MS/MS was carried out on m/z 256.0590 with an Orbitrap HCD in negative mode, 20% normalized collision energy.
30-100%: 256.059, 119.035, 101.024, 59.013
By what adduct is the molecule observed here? [M+Cl]-. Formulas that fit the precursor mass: C8H15NO6 (-1.5 ppm), C7H10F3N5 (+3.5 ppm), C9H16FNO2S (+4.6 ppm). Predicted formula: C8H15NO6. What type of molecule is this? Organic oxygen compounds > Organooxygen compounds > Carbohydrates and carbohydrate conjugates. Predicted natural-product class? Carbohydrates; Aminosugars and aminoglycosides; Aminosugars. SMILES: CC(=O)NC1C(O)OC(CO)C(O)C1O. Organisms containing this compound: Homo sapiens, Escherichia coli, Caenorhabditis elegans.
